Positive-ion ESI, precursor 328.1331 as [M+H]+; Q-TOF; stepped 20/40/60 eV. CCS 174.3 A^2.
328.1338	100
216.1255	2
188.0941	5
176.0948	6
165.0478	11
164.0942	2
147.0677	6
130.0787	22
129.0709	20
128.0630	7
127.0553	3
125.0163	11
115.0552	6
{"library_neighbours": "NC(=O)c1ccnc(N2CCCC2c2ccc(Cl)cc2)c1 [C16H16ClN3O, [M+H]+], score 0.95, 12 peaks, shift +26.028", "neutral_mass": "327.1251", "candidate_formulas": "C14H27ClFNS2 (+0.2 ppm), C17H18ClN5 (+2.3 ppm), C15H17N7S (-2.4 ppm), C16H23Cl2N3 (-3.3 ppm), C11H19F2N3O6 (+5.0 ppm); 50 CHNOPSFCl formulas within 10 ppm", "formula": "C17H18ClN5", "fragments": "130.0787 C10H10+, 129.0709 C10H9+, 125.0163 C7H6Cl+", "smiles": "Cc1nc(N2CCCC2c2ccc(Cl)cc2)c2cnn(C)c2n1"}
